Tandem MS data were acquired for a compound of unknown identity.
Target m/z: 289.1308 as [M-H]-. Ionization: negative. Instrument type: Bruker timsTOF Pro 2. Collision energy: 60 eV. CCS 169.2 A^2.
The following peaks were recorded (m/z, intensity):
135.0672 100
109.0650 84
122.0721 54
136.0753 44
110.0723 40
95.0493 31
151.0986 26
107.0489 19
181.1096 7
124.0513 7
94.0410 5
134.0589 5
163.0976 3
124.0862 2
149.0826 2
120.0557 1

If [M-H]- is correct, the neutral compound is 289.1308 + 1.0073 = 290.1381 Da.
Accurate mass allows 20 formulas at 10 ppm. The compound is C14H18N4O3 (+0.6 ppm, 8 rings plus double bonds).
Product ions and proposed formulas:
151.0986 C7H11N4-, loss of C7H6O3
136.0753 C8H10NO-, loss of C6H7N3O2
135.0672 C6H7N4-, loss of C8H10O3
122.0721 C6H8N3-, loss of C8H9NO3
110.0723 C5H8N3-, loss of C9H9NO3
Verdict: CCc1n[nH]c(C2CN(C(=O)Cc3ccoc3)CCO2)n1 (formula C14H18N4O3).
